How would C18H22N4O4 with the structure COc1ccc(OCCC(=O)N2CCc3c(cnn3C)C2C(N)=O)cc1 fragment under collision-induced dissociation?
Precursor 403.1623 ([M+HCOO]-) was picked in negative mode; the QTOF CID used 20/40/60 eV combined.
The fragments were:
108.022 -> 48, 123.045 -> 19 (C7H7O2-), 190.098 -> 11 (C10H12N3O-), 233.104 -> 100 (C11H13N4O2-)
